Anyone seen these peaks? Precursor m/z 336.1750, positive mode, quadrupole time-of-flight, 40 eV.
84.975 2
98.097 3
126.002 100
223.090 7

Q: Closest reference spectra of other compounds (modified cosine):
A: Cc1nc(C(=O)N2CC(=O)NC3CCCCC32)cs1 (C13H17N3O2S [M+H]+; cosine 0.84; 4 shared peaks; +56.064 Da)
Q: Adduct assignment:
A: [M+H]+
Q: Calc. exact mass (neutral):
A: 335.1667
Q: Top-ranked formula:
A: C17H25N3O2S
Q: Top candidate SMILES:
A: C1CN(C(=O)c2csnc2C)CCCC1N(C(C)=O)C1CCC1
